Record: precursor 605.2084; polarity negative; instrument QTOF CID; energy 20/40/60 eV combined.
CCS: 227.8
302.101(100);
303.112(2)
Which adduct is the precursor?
[2M-H]-
Formula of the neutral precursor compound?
C14H16F3NO3
Ion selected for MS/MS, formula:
C28H31F6N2O6-
Substructures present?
amide, phenol, benzene ring, aryl fluoride
Top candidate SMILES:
CN(CC1CCCCO1)C(=O)c1cc(F)c(F)c(O)c1F
